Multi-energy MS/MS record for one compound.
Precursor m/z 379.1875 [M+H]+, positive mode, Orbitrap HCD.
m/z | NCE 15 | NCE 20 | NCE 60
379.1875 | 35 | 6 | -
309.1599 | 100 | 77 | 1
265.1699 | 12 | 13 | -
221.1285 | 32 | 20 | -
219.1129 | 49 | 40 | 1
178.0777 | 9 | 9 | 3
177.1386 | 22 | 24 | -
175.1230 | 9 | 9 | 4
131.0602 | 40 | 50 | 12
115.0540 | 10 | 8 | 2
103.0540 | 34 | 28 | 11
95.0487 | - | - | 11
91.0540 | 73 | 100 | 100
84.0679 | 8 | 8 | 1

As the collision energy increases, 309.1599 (C19H21N2O2+) gives way to 91.0540 (C7H7+) as the dominant ion.
1. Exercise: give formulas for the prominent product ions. 309.1599 C19H21N2O2+, 265.1699 C18H21N2+, 221.1285 C12H17N2O2+, 219.1129 C12H15N2O2+, 177.1386 C11H17N2+, 103.0540 C8H7+, 91.0540 C7H7+
2. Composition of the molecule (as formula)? C20H22N6O2
3. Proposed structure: O=C(OCc1ccccc1)N1CCN(C(c2ccccc2)c2nn[nH]n2)CC1
